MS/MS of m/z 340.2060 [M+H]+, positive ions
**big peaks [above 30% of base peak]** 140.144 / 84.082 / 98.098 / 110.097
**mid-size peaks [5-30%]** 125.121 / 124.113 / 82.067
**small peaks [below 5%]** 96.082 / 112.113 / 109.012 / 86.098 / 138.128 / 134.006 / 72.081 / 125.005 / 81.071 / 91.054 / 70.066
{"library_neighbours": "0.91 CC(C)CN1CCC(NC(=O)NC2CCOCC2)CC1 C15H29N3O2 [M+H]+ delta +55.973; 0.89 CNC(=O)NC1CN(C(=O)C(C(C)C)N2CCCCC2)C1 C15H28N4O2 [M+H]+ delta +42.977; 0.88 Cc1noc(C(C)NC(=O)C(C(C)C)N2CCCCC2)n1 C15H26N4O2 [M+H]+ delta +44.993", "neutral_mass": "339.1980", "candidate_formulas": "C15H23F2N7 (+1.2 ppm), C17H29N3O2S (+2.0 ppm), C13H29N3O7 (-5.4 ppm), C22H29NS (-9.9 ppm); 28 CHNOPSFCl formulas within 10 ppm", "formula": "C17H29N3O2S", "precursor_ion": "C17H30N3O2S+", "fragments": "140.144 C9H18N+; 125.121 C8H15N+; 110.097 C7H12N+; 98.098 C6H12N+; 84.082 C5H10N+", "diagnostic_ions": "84.082 = tetrahydropyridinium (piperidine type)", "rdbe": "5", "name": "N-methyl-2-({[1-(2-methylpropyl)piperidin-4-yl]amino}methyl)benzene-1-sulfonamide", "smiles": "CNS(=O)(=O)c1ccccc1CNC1CCN(CC(C)C)CC1", "instrument": "Bruker timsTOF Pro 2", "collision_energy": "60 eV", "ccs": "175.1"}
